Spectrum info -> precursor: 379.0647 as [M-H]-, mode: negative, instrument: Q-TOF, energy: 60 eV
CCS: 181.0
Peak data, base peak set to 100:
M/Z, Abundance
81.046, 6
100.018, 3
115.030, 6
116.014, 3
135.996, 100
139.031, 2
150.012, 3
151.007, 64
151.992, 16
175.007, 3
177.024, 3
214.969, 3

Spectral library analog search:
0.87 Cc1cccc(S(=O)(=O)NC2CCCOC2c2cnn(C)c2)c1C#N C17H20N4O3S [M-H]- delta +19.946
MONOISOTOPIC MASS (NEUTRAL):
380.0710
Anyone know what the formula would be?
C16H17ClN4O3S
Top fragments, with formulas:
135.996 C7H3ClN-; 100.018 C7H2N-; 81.046 C4H5N2-
Neutral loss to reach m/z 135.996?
C9H13N3O3S
Give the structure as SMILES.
Cn1cc(C2OCCCC2NS(=O)(=O)c2ccc(Cl)cc2C#N)cn1
Name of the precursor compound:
4-chloro-2-cyano-N-[(2R,3S)-2-(1-methyl-1H-pyrazol-4-yl)oxan-3-yl]benzene-1-sulfonamide
